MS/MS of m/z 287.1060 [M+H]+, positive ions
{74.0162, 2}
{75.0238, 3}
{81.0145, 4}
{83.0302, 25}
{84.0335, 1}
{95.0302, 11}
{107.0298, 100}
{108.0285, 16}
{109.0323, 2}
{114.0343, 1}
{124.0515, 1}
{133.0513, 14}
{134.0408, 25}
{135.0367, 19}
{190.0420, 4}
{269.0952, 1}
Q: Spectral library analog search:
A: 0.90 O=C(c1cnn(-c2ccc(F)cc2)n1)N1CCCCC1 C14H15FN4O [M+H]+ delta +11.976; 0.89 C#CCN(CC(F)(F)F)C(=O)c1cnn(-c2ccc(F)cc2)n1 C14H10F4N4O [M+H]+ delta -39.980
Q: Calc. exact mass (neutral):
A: 286.0978
Q: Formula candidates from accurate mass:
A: C11H16FN4O2P (-2.7 ppm), C13H11FN6O (+3.1 ppm), C8H17F2N4O3P (-6.7 ppm); 43 CHNOPSFCl formulas within 10 ppm
Q: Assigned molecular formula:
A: C13H11FN6O
Q: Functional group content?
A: amide, benzene ring, pyrazole, aryl fluoride
Q: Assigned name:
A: 2-(4-fluorophenyl)-N-(1-methyl-1H-pyrazol-3-yl)-2H-1,2,3-triazole-4-carboxamide
Q: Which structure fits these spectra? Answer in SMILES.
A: Cn1ccc(NC(=O)c2cnn(-c3ccc(F)cc3)n2)n1
Q: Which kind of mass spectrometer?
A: Bruker timsTOF Pro 2
Q: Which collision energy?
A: 60 eV
Q: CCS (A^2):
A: 167.0
